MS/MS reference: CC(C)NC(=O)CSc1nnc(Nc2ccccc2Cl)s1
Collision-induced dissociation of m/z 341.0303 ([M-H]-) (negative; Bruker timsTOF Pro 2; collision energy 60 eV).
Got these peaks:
LARGE:
115.0306	151.0072
MEDIUM:
88.0195
SMALL:
64.0196
